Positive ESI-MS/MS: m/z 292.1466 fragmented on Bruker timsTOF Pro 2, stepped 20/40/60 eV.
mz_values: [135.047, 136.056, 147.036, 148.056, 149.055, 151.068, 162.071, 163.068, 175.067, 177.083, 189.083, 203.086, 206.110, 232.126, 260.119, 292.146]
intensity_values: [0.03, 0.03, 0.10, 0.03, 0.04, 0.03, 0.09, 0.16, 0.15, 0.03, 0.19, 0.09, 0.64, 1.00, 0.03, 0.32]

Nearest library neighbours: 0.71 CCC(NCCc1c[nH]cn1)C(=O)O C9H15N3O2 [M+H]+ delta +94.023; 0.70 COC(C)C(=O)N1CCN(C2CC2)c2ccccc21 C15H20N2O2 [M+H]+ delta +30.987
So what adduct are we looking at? [M+H]+
Chemical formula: C15H18FN3O2
Which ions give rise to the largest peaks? 232.126 C13H15FN3+, 206.110 C11H13FN3+, 189.083 C11H10FN2+
Resolved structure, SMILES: COC(C)C(=O)N1CCN(c2cccc(F)c2C#N)CC1
